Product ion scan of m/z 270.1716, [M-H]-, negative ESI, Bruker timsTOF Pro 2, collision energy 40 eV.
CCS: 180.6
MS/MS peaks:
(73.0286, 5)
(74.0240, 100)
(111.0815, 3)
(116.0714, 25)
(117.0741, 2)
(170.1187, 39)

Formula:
C14H25NO4
Please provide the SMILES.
CC1CCC(OCC(=O)NC(C)C(C)C(=O)O)CC1
